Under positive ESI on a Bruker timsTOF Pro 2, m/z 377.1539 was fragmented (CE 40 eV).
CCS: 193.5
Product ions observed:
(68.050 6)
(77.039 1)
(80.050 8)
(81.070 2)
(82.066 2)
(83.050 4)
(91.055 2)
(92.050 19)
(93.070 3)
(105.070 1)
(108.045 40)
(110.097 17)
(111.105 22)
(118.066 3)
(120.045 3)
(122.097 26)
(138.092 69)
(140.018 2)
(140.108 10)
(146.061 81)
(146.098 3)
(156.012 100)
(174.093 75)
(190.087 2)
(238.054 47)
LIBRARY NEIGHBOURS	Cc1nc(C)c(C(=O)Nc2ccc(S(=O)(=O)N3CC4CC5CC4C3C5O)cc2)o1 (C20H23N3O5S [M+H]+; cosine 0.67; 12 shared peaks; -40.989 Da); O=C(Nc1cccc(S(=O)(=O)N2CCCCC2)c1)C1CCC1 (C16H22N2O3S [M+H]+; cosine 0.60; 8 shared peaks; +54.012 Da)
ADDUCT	[M+H]+
FORMULA	C19H24N2O4S
SMILES	O=C(Nc1ccc(S(=O)(=O)N2CC3CC4CC3C2C4O)cc1)C1CCC1
